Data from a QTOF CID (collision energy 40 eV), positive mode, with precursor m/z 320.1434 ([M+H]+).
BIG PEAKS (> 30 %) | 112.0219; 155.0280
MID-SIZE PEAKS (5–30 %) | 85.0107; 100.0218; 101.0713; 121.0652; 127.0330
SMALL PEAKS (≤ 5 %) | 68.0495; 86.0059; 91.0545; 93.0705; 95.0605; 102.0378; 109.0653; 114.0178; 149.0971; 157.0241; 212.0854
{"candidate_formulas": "C16H21N3O2S (+2.1 ppm), C14H26NO3PS (-3.1 ppm), C13H20ClF2N5 (-4.4 ppm), C11H21F4N3OS (+6.2 ppm), C10H21ClF3N5O (-8.0 ppm); 43 CHNOPSFCl formulas within 10 ppm", "formula": "C16H21N3O2S", "smiles": "Cc1cccc(OCC(C)NC(=O)NCc2scnc2C)c1", "name": "3-[(4-methyl-1,3-thiazol-5-yl)methyl]-1-[1-(3-methylphenoxy)propan-2-yl]urea"}
